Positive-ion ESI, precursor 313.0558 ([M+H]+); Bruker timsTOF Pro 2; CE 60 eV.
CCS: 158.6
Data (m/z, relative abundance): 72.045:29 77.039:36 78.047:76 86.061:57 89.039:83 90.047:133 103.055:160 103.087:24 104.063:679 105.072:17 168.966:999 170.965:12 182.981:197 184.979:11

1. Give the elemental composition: C13H17BrN2O2
2. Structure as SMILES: CNC(=O)CCNC(=O)CCc1ccc(Br)cc1
